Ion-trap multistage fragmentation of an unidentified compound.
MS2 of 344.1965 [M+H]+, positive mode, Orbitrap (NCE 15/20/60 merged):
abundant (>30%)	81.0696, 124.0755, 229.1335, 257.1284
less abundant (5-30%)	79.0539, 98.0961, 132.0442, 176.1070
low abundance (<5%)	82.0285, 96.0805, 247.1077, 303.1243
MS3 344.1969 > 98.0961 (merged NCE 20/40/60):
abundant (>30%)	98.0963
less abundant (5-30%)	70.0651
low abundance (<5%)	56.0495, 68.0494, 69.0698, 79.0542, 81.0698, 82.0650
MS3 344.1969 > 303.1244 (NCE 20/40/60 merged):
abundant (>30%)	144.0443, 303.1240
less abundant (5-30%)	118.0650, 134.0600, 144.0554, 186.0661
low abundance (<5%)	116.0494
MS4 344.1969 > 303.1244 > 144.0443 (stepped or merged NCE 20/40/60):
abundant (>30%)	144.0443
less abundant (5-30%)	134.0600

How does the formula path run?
C19H26N3O3+ -(C13H14N2O3)-> C6H12N+
{"formula": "C19H25N3O3", "smiles": "O=C(C(NC(=O)N1CCCC2CC21)c1ccccc1)N1CCOCC1"}
